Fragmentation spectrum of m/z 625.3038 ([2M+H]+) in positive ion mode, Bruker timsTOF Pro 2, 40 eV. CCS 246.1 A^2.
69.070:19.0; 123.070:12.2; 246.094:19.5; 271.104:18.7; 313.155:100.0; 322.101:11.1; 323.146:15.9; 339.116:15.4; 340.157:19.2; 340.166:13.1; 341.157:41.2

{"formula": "C18H20N2O3", "fragments": "313.155 C18H21N2O3+; 69.070 C5H9+", "diagnostic_ions": "69.070 = prenyl cation", "smiles": "CC(C)=CC1C(C(=O)Nc2ccc3c(c2)C(=O)NC3=O)C1(C)C"}
